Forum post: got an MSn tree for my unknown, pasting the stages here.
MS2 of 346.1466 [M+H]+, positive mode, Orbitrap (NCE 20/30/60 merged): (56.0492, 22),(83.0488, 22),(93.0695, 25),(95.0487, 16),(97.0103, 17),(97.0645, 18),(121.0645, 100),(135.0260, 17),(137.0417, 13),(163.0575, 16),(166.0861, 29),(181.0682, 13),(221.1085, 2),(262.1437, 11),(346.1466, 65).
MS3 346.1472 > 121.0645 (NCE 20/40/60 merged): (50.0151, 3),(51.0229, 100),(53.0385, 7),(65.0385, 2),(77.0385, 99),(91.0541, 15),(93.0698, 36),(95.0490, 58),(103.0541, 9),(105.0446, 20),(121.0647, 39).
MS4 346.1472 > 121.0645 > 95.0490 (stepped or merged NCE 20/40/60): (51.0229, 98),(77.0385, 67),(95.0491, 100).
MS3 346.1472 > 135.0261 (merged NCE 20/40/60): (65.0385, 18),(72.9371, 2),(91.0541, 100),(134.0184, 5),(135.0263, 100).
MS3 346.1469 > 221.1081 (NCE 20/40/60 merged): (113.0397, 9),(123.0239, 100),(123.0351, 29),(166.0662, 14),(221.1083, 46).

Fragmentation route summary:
C19H24NO3S+ -(C11H15NO2S)-> C8H9O+ -(C2H2)-> C6H7O+
C19H24NO3S+ -(C11H17NO3)-> C8H7S+
{"formula": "C19H23NO3S", "smiles": "CC(Oc1ccccc1)C(=O)NCC1(c2cccs2)CCOCC1"}
